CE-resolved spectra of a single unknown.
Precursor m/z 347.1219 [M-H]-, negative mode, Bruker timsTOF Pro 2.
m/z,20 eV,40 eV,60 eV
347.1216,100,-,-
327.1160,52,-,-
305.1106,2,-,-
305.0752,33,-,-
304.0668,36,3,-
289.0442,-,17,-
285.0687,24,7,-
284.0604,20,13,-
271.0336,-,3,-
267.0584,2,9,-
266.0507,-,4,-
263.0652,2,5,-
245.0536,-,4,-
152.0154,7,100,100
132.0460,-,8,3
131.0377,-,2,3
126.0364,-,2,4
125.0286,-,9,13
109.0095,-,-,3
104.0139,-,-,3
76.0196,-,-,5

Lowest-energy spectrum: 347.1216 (C18H17F2N2O3-) on top. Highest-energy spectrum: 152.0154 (C7H3FNO2-) on top.
{"fragments": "327.1160 C18H16FN2O3-, 305.0752 C15H11F2N2O3-, 304.0668 C15H10F2N2O3-, 289.0442 C14H7F2N2O3-, 285.0687 C15H10FN2O3-, 284.0604 C15H9FN2O3-, 152.0154 C7H3FNO2-, 125.0286 C6H4FNO-", "formula": "C18H18F2N2O3", "smiles": "CC(=O)Nc1cc(C(=O)Nc2cc(F)ccc2OC(C)C)ccc1F"}
